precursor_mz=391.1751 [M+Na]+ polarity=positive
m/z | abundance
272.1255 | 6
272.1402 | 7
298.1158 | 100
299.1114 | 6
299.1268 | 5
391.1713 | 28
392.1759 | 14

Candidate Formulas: C18H29N2O4P (-1.7 ppm), C16H32O7S (-2.7 ppm), C20H24N4O3 (+2.8 ppm), C20H24F4N2 (-4.6 ppm), C13H21FN10O2 (+7.0 ppm); 56 CHNOPSFCl formulas within 10 ppm
Formula: C20H24N4O3
Groups: amide, imide, alcohol, aniline nitrogen, urea, benzene ring, piperidine
Smiles: O=C(CNc1ccccc1N1CCC(O)CC1)NC(=O)Nc1ccccc1
Instrument: Bruker timsTOF Pro 2
Collision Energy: 20 eV
Ccs: 186.1
